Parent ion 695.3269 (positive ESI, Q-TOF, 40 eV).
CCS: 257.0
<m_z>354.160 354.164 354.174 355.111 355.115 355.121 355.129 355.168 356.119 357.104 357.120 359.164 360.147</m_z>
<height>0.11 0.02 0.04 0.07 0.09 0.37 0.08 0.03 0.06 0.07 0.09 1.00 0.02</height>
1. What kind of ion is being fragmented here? [2M+Na]+
2. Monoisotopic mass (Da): 336.1699
3. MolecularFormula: C18H20N6O
4. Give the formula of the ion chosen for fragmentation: C36H40N12NaO2+
